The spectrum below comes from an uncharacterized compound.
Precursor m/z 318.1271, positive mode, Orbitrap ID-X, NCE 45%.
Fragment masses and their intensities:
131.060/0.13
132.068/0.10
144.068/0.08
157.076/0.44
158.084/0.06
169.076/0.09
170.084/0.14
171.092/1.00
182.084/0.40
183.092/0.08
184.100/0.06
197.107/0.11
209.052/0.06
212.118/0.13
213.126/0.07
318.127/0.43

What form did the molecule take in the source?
[M+H]+
What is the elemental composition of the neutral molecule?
C16H19N3O2S
Any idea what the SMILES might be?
O=S(=O)(C1CC1)N1CCC(c2ccc3cccnc3n2)CC1
